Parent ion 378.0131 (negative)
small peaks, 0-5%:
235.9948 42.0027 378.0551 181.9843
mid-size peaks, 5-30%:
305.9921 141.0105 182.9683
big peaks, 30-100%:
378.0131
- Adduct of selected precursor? [M-H]-
- Formula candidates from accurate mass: C13H18Cl2F3NS2 (-1.6 ppm), C22H6FN3OS (-3.1 ppm), C16H14ClN3O2S2 (-3.2 ppm); 89 CHNOPSFCl formulas within 5 ppm
- Candidate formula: C16H14ClN3O2S2
- Which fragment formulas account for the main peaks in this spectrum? 305.9921 C13H9ClN3S2-
- Structural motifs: amide, benzene ring, thiophene, aryl chloride
- Annotation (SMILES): Cc1cc(Cl)ccc1OC(C)C(=O)Nc1nnc(-c2cccs2)s1
- Can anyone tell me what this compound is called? 2-(4-chloro-2-methylphenoxy)-N-(5-thien-2-yl-1,3,4-thiadiazol-2-yl)propanamide
- Instrument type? Orbitrap ID-X
- Energy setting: 20% (normalized)
